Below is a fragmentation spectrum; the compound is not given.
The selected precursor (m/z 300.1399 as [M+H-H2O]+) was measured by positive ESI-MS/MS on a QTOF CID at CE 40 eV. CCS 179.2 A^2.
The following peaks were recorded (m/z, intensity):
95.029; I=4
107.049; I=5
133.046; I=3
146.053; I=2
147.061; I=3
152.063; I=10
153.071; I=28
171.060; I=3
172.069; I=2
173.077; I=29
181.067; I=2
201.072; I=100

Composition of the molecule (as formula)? C18H20FNO3. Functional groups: amide, alcohol, benzene ring, aryl fluoride. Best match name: N-{[4-(4-fluorophenoxy)phenyl]methyl}-4-hydroxypentanamide. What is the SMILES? CC(O)CCC(=O)NCc1ccc(Oc2ccc(F)cc2)cc1.
